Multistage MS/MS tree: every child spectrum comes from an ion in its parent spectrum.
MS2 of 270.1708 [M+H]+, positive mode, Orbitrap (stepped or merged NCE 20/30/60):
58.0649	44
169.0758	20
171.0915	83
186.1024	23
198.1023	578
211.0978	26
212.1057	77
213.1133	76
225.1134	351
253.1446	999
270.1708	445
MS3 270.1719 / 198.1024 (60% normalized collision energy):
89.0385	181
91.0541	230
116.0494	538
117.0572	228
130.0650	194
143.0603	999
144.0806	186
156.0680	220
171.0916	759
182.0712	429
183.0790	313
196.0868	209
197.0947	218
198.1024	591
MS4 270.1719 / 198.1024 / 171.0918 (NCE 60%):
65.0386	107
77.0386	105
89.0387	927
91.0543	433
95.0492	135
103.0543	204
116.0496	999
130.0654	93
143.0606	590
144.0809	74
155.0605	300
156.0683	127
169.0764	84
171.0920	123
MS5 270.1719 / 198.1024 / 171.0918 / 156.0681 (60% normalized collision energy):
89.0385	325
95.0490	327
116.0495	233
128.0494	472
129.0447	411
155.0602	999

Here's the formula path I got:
C15H20N5+, minus C3H8N2 gives C12H12N3+, minus CHN gives C11H11N2+, minus CH3 gives C10H8N2+
{"formula": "C15H19N5", "smiles": "Cc1ccc2nc(NCCCN)c3ncc(C)n3c2c1"}
